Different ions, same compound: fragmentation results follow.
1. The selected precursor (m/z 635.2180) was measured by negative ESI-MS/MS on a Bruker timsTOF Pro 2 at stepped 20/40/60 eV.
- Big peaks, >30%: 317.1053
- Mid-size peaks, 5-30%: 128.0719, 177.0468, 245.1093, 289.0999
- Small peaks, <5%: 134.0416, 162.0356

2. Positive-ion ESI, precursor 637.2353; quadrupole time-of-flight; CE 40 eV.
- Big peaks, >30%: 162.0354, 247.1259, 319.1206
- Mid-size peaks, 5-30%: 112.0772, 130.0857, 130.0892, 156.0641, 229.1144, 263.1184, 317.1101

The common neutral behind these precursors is 318.1126 from 635.2180 as [2M-H]-, 318.1140 from 637.2353 as [2M+H]+.
FORMULA: C15H15FN4O3
FRAGMENTS: from the [2M+H]+ precursor, 319.1206 C15H16FN4O3+; 130.0857 C6H12NO2+; 112.0772 C6H10NO+
SMILES: CC1(C(=O)O)CCN(C(=O)c2cn(-c3ccc(F)cc3)nn2)C1
